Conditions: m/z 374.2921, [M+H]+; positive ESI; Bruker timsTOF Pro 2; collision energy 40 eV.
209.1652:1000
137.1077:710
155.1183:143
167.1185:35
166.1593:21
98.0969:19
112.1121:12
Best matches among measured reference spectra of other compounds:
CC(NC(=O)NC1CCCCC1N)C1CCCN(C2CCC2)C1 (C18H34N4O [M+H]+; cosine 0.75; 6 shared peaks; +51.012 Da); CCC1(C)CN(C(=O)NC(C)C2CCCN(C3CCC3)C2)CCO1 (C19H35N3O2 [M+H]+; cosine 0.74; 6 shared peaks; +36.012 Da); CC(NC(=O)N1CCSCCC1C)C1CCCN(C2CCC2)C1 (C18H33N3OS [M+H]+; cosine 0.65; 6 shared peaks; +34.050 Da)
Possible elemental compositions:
C18H36FN5O2 (-1.3 ppm), C21H35N5O (+1.8 ppm), C16H35F4N5 (+5.3 ppm), C20H39NO5 (+5.4 ppm), C18H39N5OS (-7.3 ppm); 9 CHNOPSFCl formulas within 10 ppm
MolecularFormula:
C21H35N5O
Interpreted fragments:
209.1652 C12H21N2O+, 155.1183 C8H15N2O+, 137.1077 C8H13N2+
Precursor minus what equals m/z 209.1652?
C9H15N3
What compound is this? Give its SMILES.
CC(NC(=O)N1CC(C)(C)C1c1nccn1C)C1CCCN(C2CCC2)C1
